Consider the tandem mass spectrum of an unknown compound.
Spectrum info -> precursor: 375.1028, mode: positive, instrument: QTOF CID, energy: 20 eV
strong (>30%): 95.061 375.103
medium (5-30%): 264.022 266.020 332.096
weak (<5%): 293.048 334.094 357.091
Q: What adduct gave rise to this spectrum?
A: [M+H]+
Q: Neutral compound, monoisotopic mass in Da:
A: 374.0946
Q: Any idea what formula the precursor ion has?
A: C18H17ClFN4O2+
Q: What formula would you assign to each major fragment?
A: 264.022 C13H8ClFNO2+, 95.061 C5H7N2+
Q: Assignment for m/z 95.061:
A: C5H7N2+
Q: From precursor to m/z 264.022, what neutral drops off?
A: C5H9N3
Q: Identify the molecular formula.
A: C18H16ClFN4O2
Q: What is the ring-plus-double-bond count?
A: 12
Q: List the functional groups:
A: amide, benzene ring, pyridine, pyrazole, aryl fluoride, aryl chloride
Q: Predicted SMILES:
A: Cn1ccc(CNC(=O)c2cn(C3CC3)c3cc(Cl)c(F)cc3c2=O)n1
